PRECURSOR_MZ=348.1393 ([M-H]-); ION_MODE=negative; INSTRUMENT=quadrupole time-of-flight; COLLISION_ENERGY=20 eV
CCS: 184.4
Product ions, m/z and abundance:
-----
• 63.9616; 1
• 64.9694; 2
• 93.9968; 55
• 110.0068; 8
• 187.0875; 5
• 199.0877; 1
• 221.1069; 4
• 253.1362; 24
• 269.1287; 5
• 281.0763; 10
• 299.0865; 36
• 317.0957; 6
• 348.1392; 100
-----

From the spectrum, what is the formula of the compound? C17H23N3O3S. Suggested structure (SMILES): CNS(=O)(=O)C1CCN(C(=O)c2cc3c(C)cc(C)cc3[nH]2)CC1. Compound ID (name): 1-(4,6-dimethyl-1H-indole-2-carbonyl)-N-methylpiperidine-4-sulfonamide.
